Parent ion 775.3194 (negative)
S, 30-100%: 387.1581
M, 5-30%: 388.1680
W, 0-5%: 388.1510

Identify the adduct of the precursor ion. [2M-H]-
Elemental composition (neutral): C21H20N6O2
Which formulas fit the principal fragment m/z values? 387.1581 C21H19N6O2-
Index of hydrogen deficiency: 15
Instrument: Bruker timsTOF Pro 2
CE: 20 eV
Collision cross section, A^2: 277.0
